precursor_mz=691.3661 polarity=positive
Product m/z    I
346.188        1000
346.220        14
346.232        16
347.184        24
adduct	[2M+H]+
formula	C17H23N5O3
instrument	Bruker timsTOF Pro 2
collision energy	20 eV
ccs	273.8
